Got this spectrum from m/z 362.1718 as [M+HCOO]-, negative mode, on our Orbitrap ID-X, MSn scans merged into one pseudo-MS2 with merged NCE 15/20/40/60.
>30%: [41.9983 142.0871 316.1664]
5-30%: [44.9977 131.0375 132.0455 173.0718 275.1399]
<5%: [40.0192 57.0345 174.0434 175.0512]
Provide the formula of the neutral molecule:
C17H23N3O3
Compound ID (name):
3-(3-hydroxy-2,3-dimethylbutan-2-yl)-1-(3-methyl-5-phenyl-1,2-oxazol-4-yl)urea
Proposed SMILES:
Cc1noc(-c2ccccc2)c1NC(=O)NC(C)(C)C(C)(C)O
